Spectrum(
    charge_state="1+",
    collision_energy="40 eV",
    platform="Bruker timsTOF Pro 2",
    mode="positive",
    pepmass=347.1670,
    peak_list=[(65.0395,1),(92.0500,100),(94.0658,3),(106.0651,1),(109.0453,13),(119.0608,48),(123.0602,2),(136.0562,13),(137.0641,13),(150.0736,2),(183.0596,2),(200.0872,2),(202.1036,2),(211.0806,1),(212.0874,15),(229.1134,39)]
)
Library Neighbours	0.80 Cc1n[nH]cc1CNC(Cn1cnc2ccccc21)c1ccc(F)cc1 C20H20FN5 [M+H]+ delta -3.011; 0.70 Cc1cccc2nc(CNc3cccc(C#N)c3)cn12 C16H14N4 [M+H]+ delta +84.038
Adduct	[M+H]+
Candidate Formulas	C21H19FN4 (+1.0 ppm), C12H28ClFN4O2S (-2.4 ppm), C17H28Cl2N2O (+5.4 ppm); 58 CHNOPSFCl formulas within 10 ppm
Formula	C21H19FN4
Fragments	229.1134 C14H14FN2+, 212.0874 C14H11FN+, 119.0608 C7H7N2+, 109.0453 C7H6F+, 92.0500 C6H6N+
Diagnostic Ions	109.0453 = fluorobenzyl
Smiles	Fc1ccc(C(Cn2cnc3ccccc32)NCc2ccncc2)cc1
